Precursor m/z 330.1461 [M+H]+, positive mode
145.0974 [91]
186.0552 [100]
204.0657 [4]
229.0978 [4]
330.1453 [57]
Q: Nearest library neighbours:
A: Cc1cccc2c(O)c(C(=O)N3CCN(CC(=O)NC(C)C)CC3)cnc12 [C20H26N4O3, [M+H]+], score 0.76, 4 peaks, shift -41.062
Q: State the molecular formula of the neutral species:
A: C17H19N3O4
Q: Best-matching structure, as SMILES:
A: CNC(=O)C1CN(C(=O)c2cnc3c(C)cccc3c2O)CCO1
Q: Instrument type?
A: Bruker timsTOF Pro 2
Q: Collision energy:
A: 20 eV
Q: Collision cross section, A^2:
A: 175.8
